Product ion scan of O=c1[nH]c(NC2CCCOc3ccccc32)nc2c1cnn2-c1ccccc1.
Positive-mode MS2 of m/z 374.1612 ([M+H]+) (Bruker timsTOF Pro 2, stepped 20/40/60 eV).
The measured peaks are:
{91.0549;0.20|107.0498;0.09|119.0580;0.03|119.0863;0.07|129.0457;0.02|131.0610;0.04|132.0579;0.06|144.0529;0.02|147.0813;0.44|156.0562;0.03|158.0723;0.10|183.0676;0.02|186.0674;0.18|211.0627;0.12|228.0891;1.00|374.1618;0.54}
